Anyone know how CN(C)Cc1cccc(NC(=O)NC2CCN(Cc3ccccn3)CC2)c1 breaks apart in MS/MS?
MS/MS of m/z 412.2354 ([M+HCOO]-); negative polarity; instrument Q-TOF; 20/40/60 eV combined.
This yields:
105.0585/23 (C7H7N-), 106.0672/2 (C7H8N-), 149.1080/100 (C9H13N2-), 366.2300/95 (C21H28N5O-), 367.2396/3 (C21H29N5O-)
